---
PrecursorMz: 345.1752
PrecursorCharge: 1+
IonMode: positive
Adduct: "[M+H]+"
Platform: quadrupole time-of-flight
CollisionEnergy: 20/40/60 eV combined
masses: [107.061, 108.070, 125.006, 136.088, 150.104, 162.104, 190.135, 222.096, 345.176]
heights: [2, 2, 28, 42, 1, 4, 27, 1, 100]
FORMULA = C18H24N4OS
SMILES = Cc1cc(N2CCC(N(C)C(=O)c3ccc(C)s3)CC2)nc(C)n1
